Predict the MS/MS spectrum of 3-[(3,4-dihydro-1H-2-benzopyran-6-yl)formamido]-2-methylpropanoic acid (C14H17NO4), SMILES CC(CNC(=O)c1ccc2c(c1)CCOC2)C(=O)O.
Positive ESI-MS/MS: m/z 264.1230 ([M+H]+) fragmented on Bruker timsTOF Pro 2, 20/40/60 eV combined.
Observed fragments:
s [> 30 %]: 161.0601 [C10H9O2+]
m [5–30 %]: 103.0544 [C8H7+], 77.0386 [C6H5+], 133.0653 [C9H9O+], 246.1127 [C14H16NO3+], 105.0702 [C8H9+]
w [≤ 5 %]: 79.0538 [C6H7+]
CCS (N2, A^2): 162.8
